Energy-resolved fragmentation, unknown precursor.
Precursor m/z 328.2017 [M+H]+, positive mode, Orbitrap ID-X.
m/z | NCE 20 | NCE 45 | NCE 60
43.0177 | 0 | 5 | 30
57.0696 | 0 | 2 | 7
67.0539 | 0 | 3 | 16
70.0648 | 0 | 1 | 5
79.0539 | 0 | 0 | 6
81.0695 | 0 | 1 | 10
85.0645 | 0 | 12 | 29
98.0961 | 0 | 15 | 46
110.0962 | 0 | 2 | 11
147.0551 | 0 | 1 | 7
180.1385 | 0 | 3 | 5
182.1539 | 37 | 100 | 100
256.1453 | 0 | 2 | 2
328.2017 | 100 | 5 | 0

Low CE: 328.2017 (C19H26N3O2+) most intense. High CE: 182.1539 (C11H20NO+) most intense.
{"fragments": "182.1539 C11H20NO+; 110.0962 C7H12N+; 98.0961 C6H12N+; 85.0645 C5H9O+; 67.0539 C5H7+; 43.0177 C2H3O+", "formula": "C19H25N3O2", "smiles": "c1cccc2c(=O)n(CC3CCN(CC4CCCO4)CC3)cnc12"}
